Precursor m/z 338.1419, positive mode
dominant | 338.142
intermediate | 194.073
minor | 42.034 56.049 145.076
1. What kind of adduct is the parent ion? [M+H]+
2. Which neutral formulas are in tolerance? C20H20ClN3 (+0.1 ppm), C16H21FN3O2P (-2.7 ppm), C17H21ClFN3O (-3.2 ppm), C10H20FN7O3S (+4.1 ppm); 25 CHNOPSFCl formulas within 5 ppm
3. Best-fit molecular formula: C20H20ClN3
4. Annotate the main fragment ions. 194.073 C11H13ClN+; 56.049 C3H6N+
5. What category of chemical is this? Diphenylmethanes
6. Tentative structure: c1(C2(c3ccc(-c4cn[nH]c4)cc3)CCNCC2)ccc(Cl)cc1
7. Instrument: Orbitrap ID-X
8. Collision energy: NCE 20%
